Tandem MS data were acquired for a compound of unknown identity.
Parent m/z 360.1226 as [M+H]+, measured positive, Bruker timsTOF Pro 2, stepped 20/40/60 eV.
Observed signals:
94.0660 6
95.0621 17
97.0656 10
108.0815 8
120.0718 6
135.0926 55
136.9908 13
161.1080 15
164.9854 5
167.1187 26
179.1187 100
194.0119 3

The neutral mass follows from [M+H]+ as 360.1226 - 1.0073 = 359.1153 Da.
Formula: C17H18ClN5O2, +1.2 ppm, RDBE 11 (one of 88 candidates at 10 ppm).
So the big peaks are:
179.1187 C10H15N2O+, loss of C7H4ClN3O
167.1187 C9H15N2O+, loss of C8H4ClN3O
161.1080 C10H13N2+, loss of C7H6ClN3O2
135.0926 C8H11N2+, loss of C9H8ClN3O2
95.0621 C5H7N2+, loss of C12H12ClN3O2
Structural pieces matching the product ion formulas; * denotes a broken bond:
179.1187 *CC1CCCOC1c1cnn(C)c1
167.1187 *C1CCCOC1c1cnn(C)c1
95.0621 *C(*)c1cnn(C)c1
Our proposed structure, c1(C2OCCCC2CNC(=O)c2ncc(C#N)cc2Cl)cnn(C)c1, matches the formula C17H18ClN5O2.
